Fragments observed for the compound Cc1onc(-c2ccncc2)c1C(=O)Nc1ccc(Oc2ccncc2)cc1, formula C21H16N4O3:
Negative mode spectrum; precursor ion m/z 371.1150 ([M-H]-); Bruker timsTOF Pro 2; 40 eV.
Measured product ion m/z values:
strong (>30%): 82.0309 [C4H4NO-] 159.0569 [C9H7N2O-] 117.0461 [C7H5N2-] 116.0382 [C7H4N2-]
medium (5-30%): 104.0512 [C7H6N-] 293.0813 94.0304 [C5H4NO-] 371.1133 [C21H15N4O3-] 132.0440
weak (<5%): 194.0619 222.0658 78.0359 [C5H4N-] 329.1059 [C19H13N4O2-] 211.0512 [C12H7N2O2-] 251.0701 107.0371
